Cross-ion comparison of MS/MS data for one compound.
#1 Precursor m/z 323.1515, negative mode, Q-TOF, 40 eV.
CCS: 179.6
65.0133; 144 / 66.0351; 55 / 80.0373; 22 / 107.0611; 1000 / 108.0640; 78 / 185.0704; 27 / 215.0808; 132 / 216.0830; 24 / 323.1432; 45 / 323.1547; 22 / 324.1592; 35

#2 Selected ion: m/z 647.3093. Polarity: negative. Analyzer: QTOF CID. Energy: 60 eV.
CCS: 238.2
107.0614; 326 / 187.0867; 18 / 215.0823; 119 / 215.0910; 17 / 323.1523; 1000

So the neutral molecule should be 324.1588 from 323.1515 as [M-H]-; 324.1583 from 647.3093 as [2M-H]-.
{"formula": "C18H20N4O2", "fragments": "from the [M-H]- precursor, 215.0808 C12H11N2O2-, 107.0611 C6H7N2-, 66.0351 C4H4N-, 65.0133 C3HN2-", "smiles": "O=C(NCc1cccc(N2CCCC2=O)c1)c1cc(C2CC2)[nH]n1"}
